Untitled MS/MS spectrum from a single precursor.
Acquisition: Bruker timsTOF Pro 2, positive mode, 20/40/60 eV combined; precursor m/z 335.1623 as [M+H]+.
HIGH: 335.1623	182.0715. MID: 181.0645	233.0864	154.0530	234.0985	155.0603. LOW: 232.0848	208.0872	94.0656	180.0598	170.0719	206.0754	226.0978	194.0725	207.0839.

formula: C18H18N6O
smiles: COC1CN(c2c(C#N)cnc3ccccc23)CC1c1cn(C)nn1
name: 4-[(3S,4S)-3-methoxy-4-(1-methyl-1H-1,2,3-triazol-4-yl)pyrrolidin-1-yl]quinoline-3-carbonitrile
